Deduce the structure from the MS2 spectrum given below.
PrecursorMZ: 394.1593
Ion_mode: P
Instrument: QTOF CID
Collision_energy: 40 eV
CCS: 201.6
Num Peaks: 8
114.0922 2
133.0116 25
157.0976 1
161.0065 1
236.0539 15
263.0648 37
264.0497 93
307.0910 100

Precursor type [M+H]+; M(neutral) = 394.1593 - 1.0073 = 393.1520 Da.
117 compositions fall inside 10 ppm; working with C22H23N3O2S (+2.4 ppm; RDBE 13).
Peak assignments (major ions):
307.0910 C18H15N2OS+, loss of morpholine (C4H9NO)
264.0497 C16H10NOS+, loss of C6H14N2O
263.0648 C16H11N2S+, loss of C6H13NO2
236.0539 C15H10NS+, loss of C7H14N2O2
Possible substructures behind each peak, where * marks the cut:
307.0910 *CCNC(=O)c1sc(-c2ccccc2)nc1-c1ccccc1
264.0497 *C(=O)c1sc(-c2ccccc2)nc1-c1ccccc1
236.0539 *c1sc(-c2ccccc2)nc1-c1ccccc1
Formula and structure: C22H23N3O2S; C1CN(CCNC(=O)c2sc(-c3ccccc3)nc2-c2ccccc2)CCO1
Exact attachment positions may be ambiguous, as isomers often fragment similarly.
